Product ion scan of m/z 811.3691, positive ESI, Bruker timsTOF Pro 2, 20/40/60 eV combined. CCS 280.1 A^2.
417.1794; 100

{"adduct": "[2M+Na]+", "formula": "C23H26N2O4", "fragments": "417.1794 C23H26N2NaO4+"}
